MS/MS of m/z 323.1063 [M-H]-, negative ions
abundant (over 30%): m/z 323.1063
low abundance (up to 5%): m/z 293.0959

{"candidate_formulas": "C15H20N2O4S (-2.5 ppm), C9H19F3N2O7 (-2.7 ppm), C15H17FN2O5 (+4.4 ppm); 30 CHNOPSFCl formulas within 5 ppm", "formula": "C15H20N2O4S", "smiles": "CN1CCCc2ccc(S(=O)(=O)NC(=O)C3(C)COC3)cc21", "instrument": "Orbitrap ID-X", "collision_energy": "20% (normalized)"}
